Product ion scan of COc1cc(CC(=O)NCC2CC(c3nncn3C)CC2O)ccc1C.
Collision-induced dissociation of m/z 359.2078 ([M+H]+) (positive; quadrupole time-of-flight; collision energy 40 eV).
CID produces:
{79.054, 3}
{84.056, 8}
{135.081, 38}
{147.080, 5}
{150.103, 6}
{162.103, 100}
{179.130, 47}
{180.113, 8}
{197.140, 24}
